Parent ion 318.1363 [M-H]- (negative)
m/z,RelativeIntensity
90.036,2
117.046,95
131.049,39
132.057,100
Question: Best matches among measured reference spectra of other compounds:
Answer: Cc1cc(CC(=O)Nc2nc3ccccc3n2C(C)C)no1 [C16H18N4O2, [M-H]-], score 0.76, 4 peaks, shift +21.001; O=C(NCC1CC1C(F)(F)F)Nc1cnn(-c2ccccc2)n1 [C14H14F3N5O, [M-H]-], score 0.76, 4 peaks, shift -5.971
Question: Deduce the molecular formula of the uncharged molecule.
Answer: C18H17N5O
Question: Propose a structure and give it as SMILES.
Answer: c1ccc2c(C(=O)Nc3nc4ccccc4n3CCC)n[nH]c2c1
Question: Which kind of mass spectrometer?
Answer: Bruker timsTOF Pro 2
Question: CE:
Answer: 60 eV
Question: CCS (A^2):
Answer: 179.3
